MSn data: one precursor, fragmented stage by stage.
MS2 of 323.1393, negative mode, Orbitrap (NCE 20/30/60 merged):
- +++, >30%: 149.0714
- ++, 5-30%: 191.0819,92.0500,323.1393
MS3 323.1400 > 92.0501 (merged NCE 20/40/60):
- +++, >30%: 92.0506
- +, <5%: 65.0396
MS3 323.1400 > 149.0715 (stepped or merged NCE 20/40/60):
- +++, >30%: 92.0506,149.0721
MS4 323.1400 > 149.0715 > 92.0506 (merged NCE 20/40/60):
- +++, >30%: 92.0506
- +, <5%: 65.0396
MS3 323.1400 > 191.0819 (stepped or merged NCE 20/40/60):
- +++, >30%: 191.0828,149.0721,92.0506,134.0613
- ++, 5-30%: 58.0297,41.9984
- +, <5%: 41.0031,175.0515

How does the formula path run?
C19H19N2O3- -(C13H13NO3)-> C6H6N-
C19H19N2O3- -(C11H10O2)-> C8H9N2O- -(C2H3NO)-> C6H6N-
C19H19N2O3- -(C9H8O)-> C10H11N2O2-
- What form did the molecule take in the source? [M-H]-
- Determine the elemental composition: C19H20N2O3
- Connectivity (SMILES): c1c(NC(=O)CC2OCCc3ccccc32)cccc1C(=O)NC
